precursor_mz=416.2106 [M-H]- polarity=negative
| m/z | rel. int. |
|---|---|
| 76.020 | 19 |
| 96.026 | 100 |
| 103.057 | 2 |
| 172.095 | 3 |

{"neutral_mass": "417.2176", "formula": "C21H28FN5O3", "fragments": "96.026 C5H3FN-", "rdbe": "10", "smiles": "COCCn1cc(C2C(CNC(=O)c3ccncc3F)CC(=O)N2C(C)(C)C)cn1", "instrument": "Bruker timsTOF Pro 2", "collision_energy": "60 eV", "ccs": "201.5"}
